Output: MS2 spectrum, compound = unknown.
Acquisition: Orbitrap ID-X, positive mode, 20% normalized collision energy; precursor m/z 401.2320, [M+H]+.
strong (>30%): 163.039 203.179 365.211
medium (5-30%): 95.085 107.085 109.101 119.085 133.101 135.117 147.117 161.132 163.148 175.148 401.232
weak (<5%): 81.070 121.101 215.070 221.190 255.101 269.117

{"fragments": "365.211 C24H29O3+, 203.179 C15H23+, 163.039 C9H7O3+, 147.117 C11H15+, 109.101 C8H13+", "formula": "C24H32O5", "class": "Coumarins and derivatives", "np_class": "Shikimates and Phenylpropanoids; Coumarins", "groups": "alcohol, benzene ring", "smiles": "CC1(O)CCC2C(C)(C)C(O)CCC2(C)C1COc1ccc2ccc(=O)oc2c1", "name": "7-[(2,6-dihydroxy-2,5,5,8a-tetramethyl-3,4,4a,6,7,8-hexahydro-1H-naphthalen-1-yl)methoxy]chromen-2-one"}
